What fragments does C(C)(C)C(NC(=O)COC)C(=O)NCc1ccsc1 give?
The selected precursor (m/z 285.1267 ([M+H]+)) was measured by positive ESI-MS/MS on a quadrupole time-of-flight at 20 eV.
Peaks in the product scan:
m/z;I(rel)
84.0829;4
97.0115;41
112.0786;2
114.0354;3
114.0384;4
144.1025;100
146.1034;3
172.0962;5
172.0999;5
